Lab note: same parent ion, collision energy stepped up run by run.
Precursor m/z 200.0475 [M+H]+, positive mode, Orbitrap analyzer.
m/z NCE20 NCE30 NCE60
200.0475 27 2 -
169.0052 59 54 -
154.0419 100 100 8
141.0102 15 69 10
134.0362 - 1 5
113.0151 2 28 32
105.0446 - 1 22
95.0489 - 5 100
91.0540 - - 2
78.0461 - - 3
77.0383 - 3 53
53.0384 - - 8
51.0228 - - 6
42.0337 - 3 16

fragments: 169.0052 C8H6ClO2+; 154.0419 C8H9ClN+; 141.0102 C7H6ClO+; 113.0151 C6H6Cl+; 77.0383 C6H5+; 42.0337 C2H4N+
formula: C9H10ClNO2
class: Organic acids and derivatives / Carboxylic acids and derivatives
smiles: CNC(C(=O)O)c1ccccc1Cl
